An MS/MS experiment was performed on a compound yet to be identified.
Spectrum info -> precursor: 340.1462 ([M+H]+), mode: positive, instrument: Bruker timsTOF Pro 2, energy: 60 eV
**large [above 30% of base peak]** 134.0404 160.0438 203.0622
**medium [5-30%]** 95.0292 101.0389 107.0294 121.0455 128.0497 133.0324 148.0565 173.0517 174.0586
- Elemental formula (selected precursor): C19H19FN3O2+
- m/z 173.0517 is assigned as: C10H6FN2+
- Product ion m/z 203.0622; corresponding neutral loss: C8H11NO
- Anyone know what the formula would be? C19H18FN3O2
- Anyone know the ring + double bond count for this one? 12
- Functional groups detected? amide; benzene ring; pyrazole; aryl fluoride
- Structure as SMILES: CCOc1ccc(NC(=O)c2cc(C)n(-c3ccc(F)cc3)n2)cc1
- Identity: N-(4-ethoxyphenyl)-1-(4-fluorophenyl)-5-methyl-1H-pyrazole-3-carboxamide
